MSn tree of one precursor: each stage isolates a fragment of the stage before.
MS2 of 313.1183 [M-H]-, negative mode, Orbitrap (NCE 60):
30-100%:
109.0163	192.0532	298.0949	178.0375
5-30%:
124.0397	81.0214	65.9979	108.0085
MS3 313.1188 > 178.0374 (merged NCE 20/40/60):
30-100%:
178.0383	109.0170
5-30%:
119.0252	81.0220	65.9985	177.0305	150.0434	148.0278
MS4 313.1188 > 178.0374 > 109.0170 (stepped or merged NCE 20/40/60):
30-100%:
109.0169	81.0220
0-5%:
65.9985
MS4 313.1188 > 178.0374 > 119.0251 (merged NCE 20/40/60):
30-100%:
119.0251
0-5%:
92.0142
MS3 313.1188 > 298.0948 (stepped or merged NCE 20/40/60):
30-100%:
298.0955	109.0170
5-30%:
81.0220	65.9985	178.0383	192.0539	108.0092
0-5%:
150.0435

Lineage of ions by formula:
C17H17N2O4- -(C9H11O)-> C8H6N2O3- -(C3H3NO)-> C5H3NO2-
C17H17N2O4- -(C9H11O)-> C8H6N2O3- -(C2H3O2)-> C6H3N2O-
C17H17N2O4- -(CH3)-> C16H14N2O4-
What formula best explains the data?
C17H18N2O4
2D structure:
COc1c[nH]c(C(=O)N2CCOC(c3ccccc3)C2)cc1=O
